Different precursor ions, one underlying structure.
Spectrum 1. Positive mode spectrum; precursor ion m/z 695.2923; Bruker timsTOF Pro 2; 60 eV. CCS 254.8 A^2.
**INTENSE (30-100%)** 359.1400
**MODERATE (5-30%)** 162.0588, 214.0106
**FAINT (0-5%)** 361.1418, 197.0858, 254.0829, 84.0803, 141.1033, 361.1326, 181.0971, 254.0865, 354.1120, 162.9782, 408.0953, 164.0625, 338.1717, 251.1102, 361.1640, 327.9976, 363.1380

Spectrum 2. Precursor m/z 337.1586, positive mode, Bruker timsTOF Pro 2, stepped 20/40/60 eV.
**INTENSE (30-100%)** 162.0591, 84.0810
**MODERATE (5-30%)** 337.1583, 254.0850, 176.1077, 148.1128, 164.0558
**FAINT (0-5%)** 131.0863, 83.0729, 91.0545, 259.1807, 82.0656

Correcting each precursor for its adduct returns 336.1515 from 695.2923 as [2M+Na]+, 336.1513 from 337.1586 as [M+H]+.
1. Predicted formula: C17H24N2O3S
2. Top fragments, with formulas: from the [M+H]+ precursor, 176.1077 C11H14NO+, 162.0591 C6H12NO2S+, 148.1128 C10H14N+, 131.0863 C10H11+, 84.0810 C5H10N+
3. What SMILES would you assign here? CS(=O)(=O)N1CCCCC1C(=O)N1CCC(c2ccccc2)C1
